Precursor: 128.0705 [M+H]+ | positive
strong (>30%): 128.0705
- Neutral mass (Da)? 127.0633
- Deduce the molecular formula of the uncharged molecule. C6H9NO2
- Instrument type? Orbitrap ID-X
- Which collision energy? 20% (normalized)
